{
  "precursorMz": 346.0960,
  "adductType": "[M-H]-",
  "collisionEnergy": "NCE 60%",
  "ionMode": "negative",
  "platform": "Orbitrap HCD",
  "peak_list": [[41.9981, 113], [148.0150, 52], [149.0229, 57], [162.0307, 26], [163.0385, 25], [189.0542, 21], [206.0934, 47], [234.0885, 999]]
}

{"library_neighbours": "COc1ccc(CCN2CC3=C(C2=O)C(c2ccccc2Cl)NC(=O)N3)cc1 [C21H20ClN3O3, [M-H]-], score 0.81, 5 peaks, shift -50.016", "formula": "C17H18ClN3O3", "fragments": "234.0885 C11H12N3O3-; 206.0934 C10H12N3O2-; 149.0229 C6H3N3O2-; 148.0150 C6H2N3O2-; 41.9981 CNO-", "smiles": "O=C1NC2=C(C(=O)N(CC3CCCO3)C2)C(c2ccccc2Cl)N1"}
